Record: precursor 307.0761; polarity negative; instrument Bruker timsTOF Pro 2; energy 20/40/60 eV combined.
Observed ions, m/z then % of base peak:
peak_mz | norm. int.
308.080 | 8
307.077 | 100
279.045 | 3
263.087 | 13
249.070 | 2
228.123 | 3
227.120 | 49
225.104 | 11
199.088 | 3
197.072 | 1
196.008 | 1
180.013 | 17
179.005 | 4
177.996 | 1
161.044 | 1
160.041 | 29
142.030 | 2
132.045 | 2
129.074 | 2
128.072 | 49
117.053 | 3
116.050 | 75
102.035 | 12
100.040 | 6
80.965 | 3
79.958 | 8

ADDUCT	[M-H]-
NEUTRAL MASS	308.0831
PRECURSOR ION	C14H15N2O4S-
FRAGMENTS	263.087 C13H15N2O2S-; 180.013 C8H6NO2S-; 128.072 C6H10NO2-; 116.050 C8H6N-; 102.035 C7H4N-
NEUTRAL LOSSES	CO2 (carbon dioxide) to 263.087
FORMULA	C14H16N2O4S
RDBE	8
GROUPS	carboxylic acid; nitrile; sulfonamide; benzene ring
SMILES	N#Cc1cccc(CS(=O)(=O)N(CC(=O)O)C2CCC2)c1
